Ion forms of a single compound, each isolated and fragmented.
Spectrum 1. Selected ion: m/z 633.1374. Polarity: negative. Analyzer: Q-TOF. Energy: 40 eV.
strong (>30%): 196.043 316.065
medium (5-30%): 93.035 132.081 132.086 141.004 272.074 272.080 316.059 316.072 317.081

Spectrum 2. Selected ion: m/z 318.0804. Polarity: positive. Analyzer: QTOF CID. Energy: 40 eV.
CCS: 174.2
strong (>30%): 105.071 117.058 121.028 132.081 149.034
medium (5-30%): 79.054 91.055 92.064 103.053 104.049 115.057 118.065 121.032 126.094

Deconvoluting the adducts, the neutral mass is 317.0723 from 633.1374 as [2M-H]-, 317.0731 from 318.0804 as [M+H]+.
{"formula": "C16H15NO4S", "fragments": "from the [M+H]+ precursor, 132.081 C9H10N+, 121.028 C7H5O2+, 104.049 C7H6N+, 91.055 C7H7+, 79.054 C6H7+", "smiles": "C=CCN(c1ccccc1)S(=O)(=O)c1cccc(C(=O)O)c1"}
